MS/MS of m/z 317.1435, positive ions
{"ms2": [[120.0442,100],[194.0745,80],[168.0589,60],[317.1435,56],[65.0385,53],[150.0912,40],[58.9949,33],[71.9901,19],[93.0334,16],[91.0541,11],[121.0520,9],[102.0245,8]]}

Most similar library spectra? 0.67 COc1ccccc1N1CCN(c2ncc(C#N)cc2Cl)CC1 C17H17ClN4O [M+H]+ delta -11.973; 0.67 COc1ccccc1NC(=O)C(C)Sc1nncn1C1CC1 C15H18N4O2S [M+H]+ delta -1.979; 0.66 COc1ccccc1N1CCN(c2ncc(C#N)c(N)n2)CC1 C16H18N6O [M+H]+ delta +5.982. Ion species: [M+H]+. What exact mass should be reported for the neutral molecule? 316.1358. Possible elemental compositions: C12H23ClF2N2O3 (-1.0 ppm), C10H19F3N4O4 (+1.2 ppm), C16H20N4OS (+1.4 ppm), C8H24N6O3S2 (+3.5 ppm), C14H25N2O2PS (-3.8 ppm); 21 CHNOPSFCl formulas within 5 ppm. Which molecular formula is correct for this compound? C16H20N4OS. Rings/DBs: 9. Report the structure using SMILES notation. COc1ccccc1N1CCN(c2nnc(C3CC3)s2)CC1. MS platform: Orbitrap ID-X, MSn scans merged into one pseudo-MS2. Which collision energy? stepped or merged NCE 20/40/45/60.
